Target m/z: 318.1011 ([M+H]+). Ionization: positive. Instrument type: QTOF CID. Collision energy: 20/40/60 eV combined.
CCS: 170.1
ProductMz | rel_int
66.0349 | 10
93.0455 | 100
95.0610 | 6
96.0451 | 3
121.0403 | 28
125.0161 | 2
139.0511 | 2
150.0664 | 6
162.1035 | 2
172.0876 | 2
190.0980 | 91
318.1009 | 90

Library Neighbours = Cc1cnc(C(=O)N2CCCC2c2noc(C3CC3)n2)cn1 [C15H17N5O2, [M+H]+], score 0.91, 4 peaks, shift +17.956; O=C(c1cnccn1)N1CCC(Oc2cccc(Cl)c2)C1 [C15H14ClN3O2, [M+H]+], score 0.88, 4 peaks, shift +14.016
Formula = C16H16ClN3O2
Smiles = Cc1cc(C(=O)N2CCC(Oc3ccccc3Cl)C2)ncn1
